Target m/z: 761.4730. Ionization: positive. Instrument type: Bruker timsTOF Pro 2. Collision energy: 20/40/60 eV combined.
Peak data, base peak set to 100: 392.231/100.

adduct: [2M+Na]+
formula: C22H31N3O2
